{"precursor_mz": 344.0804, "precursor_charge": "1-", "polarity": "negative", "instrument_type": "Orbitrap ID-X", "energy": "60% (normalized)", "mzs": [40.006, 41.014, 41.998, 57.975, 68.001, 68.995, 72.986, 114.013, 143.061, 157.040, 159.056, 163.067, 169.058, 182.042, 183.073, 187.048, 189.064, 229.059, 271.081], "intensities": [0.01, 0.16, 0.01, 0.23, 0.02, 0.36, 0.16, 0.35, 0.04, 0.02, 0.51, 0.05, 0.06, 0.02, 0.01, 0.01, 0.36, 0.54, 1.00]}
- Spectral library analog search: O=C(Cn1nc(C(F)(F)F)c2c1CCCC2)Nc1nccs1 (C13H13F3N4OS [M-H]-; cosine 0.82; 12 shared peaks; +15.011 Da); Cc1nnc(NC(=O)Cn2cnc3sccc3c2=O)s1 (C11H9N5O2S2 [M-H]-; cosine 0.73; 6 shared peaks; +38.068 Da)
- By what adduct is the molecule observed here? [M-H]-
- Neutral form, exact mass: 345.0871
- Candidate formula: C13H14F3N5OS
- Name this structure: N-(5-methyl-1,3,4-thiadiazol-2-yl)-2-[3-(trifluoromethyl)-4,5,6,7-tetrahydro-1H-indazol-1-yl]acetamide
- Output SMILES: Cc1nnc(NC(=O)Cn2nc(C(F)(F)F)c3c2CCCC3)s1
